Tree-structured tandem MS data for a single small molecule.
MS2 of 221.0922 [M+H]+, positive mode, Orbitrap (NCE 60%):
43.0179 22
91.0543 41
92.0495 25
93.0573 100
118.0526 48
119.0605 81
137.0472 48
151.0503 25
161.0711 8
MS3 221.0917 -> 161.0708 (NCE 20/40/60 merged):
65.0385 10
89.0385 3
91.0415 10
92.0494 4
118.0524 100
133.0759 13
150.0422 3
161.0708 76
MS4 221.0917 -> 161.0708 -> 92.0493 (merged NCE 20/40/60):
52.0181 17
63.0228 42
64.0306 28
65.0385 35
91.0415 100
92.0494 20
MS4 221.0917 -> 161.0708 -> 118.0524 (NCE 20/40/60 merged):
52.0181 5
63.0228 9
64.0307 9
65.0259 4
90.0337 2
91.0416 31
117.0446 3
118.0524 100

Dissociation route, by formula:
C11H13N2O3+ -(C2H4O2)-> C9H9N2O+ -(C3H3NO)-> C6H6N+
C11H13N2O3+ -(C2H4O2)-> C9H9N2O+ -(C2H3O)-> C7H6N2+
Neutral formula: C11H12N2O3
Assigned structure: C(=O)(O)c1ccc2c(c1)NC(=O)CC(C)N2
